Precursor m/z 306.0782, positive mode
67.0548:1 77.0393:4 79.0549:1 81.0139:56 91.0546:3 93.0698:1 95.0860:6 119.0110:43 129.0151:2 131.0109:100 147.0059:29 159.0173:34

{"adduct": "[M+H]+", "formula": "C13H14F3NO2S", "fragments": "131.0109 C6H2F3+, 95.0860 C7H11+", "rdbe": "6", "smiles": "O=S(=O)(c1ccc(F)c(F)c1F)N1CC2(CCCC2)C1", "instrument": "Bruker timsTOF Pro 2", "collision_energy": "60 eV"}
